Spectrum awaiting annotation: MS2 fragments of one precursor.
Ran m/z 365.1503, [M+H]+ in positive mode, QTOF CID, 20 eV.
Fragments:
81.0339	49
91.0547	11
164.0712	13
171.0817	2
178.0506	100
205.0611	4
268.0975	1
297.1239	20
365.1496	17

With [M+H]+ as the ion type, we get M = 365.1503 - 1.0073 = 364.1430.
Neutral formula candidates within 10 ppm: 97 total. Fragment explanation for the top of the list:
C14H20N8O2S +0.1 ppm, 100%
C21H20N2O4 +2.0 ppm, 100%
C11H18F2N8O4 +3.1 ppm, 100%
C16H21ClN6O2 +4.3 ppm, 100%
Candidate C21H20N2O4 preferred (+2.0 ppm, RDBE 13); candidates such as C14H20N8O2S achieve the same coverage only with more heteroatom kinds.
Taking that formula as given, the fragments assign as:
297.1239 C17H17N2O3+, loss of C4H4O
205.0611 C10H9N2O3+, loss of C11H12O
178.0506 C9H8NO3+, loss of C12H13NO
91.0547 C7H7+, loss of C14H14N2O4; benzyl/tropylium
81.0339 C5H5O+, loss of C16H16N2O3
Cleaved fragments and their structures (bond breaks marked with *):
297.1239 *CN(Cc1ccccc1)C(=O)c1cccc(OCC(N)=O)c1
178.0506 *C(=O)c1cccc(OCC(N)=O)c1
91.0547 *Cc1ccccc1
81.0339 *Cc1ccco1
It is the C21H20N2O4 compound drawn as NC(=O)COc1cccc(C(=O)N(Cc2ccccc2)Cc2ccco2)c1.
